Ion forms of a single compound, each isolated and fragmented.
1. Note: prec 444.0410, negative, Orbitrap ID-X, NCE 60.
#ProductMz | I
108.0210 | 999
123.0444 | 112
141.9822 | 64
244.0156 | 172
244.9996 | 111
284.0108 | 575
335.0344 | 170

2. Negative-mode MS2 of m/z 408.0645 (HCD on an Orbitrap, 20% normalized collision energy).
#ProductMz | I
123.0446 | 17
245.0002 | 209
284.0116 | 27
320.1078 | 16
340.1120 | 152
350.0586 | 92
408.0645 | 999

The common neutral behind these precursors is 409.0716 from 444.0410 as [M+Cl]-, 409.0718 from 408.0645 as [M-H]-.
From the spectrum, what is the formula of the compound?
C22H16ClNO5
What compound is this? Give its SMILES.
O=C(COc1ccc(OC)cc1)Nc1ccc2c(=O)c3cccc(Cl)c3oc2c1
